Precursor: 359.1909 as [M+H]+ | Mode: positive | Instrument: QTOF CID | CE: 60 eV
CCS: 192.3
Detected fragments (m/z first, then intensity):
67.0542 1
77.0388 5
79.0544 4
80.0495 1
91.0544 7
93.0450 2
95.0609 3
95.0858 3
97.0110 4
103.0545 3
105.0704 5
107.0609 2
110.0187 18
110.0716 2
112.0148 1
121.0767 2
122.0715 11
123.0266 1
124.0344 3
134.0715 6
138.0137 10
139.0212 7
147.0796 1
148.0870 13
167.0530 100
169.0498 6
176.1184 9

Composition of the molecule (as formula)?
C19H26N4OS
Can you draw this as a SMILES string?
CCCc1cc(C(=O)NC2CCCN(c3ccc(C)nn3)C2)sc1C
